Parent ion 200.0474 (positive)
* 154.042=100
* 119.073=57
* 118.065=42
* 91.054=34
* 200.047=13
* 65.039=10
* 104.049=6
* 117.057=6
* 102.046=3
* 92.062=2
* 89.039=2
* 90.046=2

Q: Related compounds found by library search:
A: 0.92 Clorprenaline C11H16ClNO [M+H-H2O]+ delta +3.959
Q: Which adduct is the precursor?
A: [M+H]+
Q: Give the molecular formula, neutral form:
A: C9H10ClNO2
Q: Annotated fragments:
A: 154.042 C8H9ClN+, 119.073 C8H9N+, 118.065 C8H8N+, 117.057 C8H7N+, 102.046 C8H6+, 91.054 C7H7+
Q: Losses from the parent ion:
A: CH2O2 (formic acid (or H2O + CO)) to 154.042
Q: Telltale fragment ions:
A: 91.054 = benzyl/tropylium
Q: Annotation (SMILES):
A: NC(Cc1ccccc1Cl)C(=O)O
Q: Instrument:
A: Orbitrap ID-X, MSn scans merged into one pseudo-MS2
Q: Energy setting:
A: stepped or merged NCE 15/20/40/60
